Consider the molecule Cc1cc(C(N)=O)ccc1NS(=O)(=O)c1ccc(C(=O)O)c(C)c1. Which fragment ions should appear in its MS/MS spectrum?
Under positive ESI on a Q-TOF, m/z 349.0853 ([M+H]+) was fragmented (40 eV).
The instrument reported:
{104.0485|0.32 C7H6N+, 105.0575|0.76 C7H7N+, 106.0649|1.00 C7H8N+, 107.0729|0.60 C7H9N+, 118.0418|0.71 C8H6O+, 133.0530|0.34 C8H7NO+, 194.0972|0.25, 267.1124|0.60}
CCS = 250.4
